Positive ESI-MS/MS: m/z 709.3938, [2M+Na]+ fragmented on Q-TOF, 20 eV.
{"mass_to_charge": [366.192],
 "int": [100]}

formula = C18H25N5O2
rdbe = 9
